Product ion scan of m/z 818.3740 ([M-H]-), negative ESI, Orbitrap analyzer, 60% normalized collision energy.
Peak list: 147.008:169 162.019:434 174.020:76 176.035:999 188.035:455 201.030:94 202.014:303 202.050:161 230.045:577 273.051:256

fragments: 273.051 C13H9N2O5-; 230.045 C12H8NO4-; 202.050 C11H8NO3-; 202.014 C10H4NO4-; 188.035 C10H6NO3-; 176.035 C9H6NO3-; 162.019 C8H4NO3-; 147.008 C8H3O3-
formula: C42H49N11O7
smiles: CN(C)C(=O)c1cc2cnc(Nc3ccc(N4CCN(CCCCNC(=O)COc5cccc6c5C(=O)N(C5CCC(=O)NC5=O)C6=O)CC4)cn3)nc2n1C1CCCC1
name: BSJ-04-132
